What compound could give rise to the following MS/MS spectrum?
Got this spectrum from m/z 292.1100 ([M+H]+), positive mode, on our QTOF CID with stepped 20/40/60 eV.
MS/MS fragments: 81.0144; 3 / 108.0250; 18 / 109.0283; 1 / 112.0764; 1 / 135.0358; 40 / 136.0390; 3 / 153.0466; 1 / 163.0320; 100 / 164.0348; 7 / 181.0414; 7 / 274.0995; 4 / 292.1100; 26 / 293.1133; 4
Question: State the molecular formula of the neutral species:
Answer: C14H14FN3O3
Question: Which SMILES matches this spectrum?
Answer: c1nc2c(C(=O)N3CCCC(C(=O)O)C3)cc(F)cc2[nH]1
